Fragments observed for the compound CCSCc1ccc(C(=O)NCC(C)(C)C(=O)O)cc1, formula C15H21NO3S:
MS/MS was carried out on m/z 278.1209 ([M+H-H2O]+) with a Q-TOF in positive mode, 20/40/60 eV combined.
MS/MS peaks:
179.053:999[C10H11OS+] 118.042:520[C8H6O+] 90.047:446[C7H6+] 89.039:174[C7H5+] 250.126:127[C14H20NOS+] 278.121:65[C15H20NO2S+] 181.051:62 151.058:51[C9H11S+] 151.021:29[C8H7OS+] 122.019:26[C7H6S+] 123.026:24[C7H7S+] 150.014:22[C8H6OS+]
CCS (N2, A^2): 169.9
